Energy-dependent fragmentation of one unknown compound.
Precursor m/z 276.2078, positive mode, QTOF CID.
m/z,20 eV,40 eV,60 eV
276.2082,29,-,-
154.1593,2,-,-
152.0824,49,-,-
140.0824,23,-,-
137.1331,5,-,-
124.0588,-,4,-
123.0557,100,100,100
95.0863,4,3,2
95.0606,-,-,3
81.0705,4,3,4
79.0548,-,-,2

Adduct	[M+H]+
Fragments	152.0824 C7H10N3O+, 140.0824 C6H10N3O+, 123.0557 C6H7N2O+
Formula	C16H25N3O
Smiles	Cc1[nH]nc(C(=O)N2CC3(CCCC3)C2C(C)C)c1C
